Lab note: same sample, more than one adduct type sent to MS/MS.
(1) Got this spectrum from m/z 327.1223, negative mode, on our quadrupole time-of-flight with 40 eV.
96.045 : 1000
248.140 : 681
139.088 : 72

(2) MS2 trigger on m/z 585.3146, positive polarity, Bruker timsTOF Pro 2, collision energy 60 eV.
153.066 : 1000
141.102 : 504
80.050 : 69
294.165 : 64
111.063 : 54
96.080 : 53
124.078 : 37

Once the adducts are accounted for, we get 292.1529 from 327.1223 as [M+Cl]-; 292.1537 from 585.3146 as [2M+H]+.
Question: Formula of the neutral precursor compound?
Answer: C14H20N4O3
Question: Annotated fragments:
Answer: from the [M+Cl]- precursor, 248.140 C13H18N3O2-, 139.088 C7H11N2O-, 96.045 C5H6NO-
Question: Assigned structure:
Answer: CCn1cc(CNC(=O)C23CCC2CNC3)c(=O)[nH]c1=O
